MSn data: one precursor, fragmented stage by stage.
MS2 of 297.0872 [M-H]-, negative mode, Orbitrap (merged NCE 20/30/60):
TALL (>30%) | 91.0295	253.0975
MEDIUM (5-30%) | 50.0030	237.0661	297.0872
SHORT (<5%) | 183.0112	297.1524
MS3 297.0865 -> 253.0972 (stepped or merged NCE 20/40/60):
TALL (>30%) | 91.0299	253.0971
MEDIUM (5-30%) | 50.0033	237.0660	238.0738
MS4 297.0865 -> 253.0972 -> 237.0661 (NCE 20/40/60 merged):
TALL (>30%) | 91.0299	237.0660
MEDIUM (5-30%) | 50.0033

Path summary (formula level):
C16H13N2O4- -(CO2)-> C15H13N2O2- -(CH4)-> C14H9N2O2-
FORMULA: C16H14N2O4
SMILES: CC(C)c1ccc2oc3nc(N)c(C(=O)O)cc3c(=O)c2c1
NAME: amlexanox
